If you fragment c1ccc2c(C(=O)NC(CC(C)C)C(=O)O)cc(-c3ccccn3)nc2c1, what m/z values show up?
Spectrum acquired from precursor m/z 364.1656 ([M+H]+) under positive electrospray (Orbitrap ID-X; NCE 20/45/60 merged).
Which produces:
m/z 364.1652 ... 1.00 (C21H22N3O3+), 205.0759 ... 0.86 (C14H9N2+), 233.0711 ... 0.33 (C15H9N2O+), 206.0836 ... 0.24 (C14H10N2+), 318.1605 ... 0.17 (C20H20N3O+), 207.0915 ... 0.14 (C14H11N2+), 250.0972 ... 0.11 (C15H12N3O+), 320.1760 ... 0.08 (C20H22N3O+), 248.1180 ... 0.07 (C16H14N3+), 251.0815 ... 0.07 (C15H11N2O2+), 290.1654 ... 0.06 (C19H20N3+), 235.0866 ... 0.02 (C15H11N2O+)
